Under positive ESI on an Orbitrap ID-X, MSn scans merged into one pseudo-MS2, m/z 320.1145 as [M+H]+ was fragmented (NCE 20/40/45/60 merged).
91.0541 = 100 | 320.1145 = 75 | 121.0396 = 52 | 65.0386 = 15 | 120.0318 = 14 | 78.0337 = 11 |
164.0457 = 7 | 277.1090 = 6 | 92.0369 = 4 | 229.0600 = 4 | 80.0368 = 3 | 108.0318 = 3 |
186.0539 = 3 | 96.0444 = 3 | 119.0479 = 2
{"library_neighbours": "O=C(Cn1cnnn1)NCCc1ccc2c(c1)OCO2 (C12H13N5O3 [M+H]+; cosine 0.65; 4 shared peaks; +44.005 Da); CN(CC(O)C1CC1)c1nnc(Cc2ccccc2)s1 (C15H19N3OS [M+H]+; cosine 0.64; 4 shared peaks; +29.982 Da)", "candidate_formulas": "C10H18F4N3O2P (-0.2 ppm), C11H18ClF4N3O (-0.7 ppm), C17H13N5O2 (+0.9 ppm), C14H14FN5O3 (-2.6 ppm), C9H17N7O4S (+3.0 ppm); 26 CHNOPSFCl formulas within 5 ppm", "formula": "C17H13N5O2", "fragments": "229.0600 C10H7N5O2+, 164.0457 C7H6N3O2+, 91.0541 C7H7+", "diagnostic_ions": "91.0541 = benzyl/tropylium", "rdbe": "14", "smiles": "O=c1nc(Oc2cnn(Cc3ccccc3)c2)[nH]c2cnccc12"}
